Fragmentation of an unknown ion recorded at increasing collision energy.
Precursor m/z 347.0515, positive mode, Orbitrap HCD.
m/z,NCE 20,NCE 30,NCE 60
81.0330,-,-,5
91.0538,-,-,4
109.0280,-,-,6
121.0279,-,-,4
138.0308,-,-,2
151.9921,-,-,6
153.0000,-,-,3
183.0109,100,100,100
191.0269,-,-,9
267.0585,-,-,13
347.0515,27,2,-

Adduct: [M+H]+
Formula: C16H14N2O3S2
Smiles: c12cc(NC(=O)c3ccccc3S(C)(=O)=O)ccc1sc(C)n2
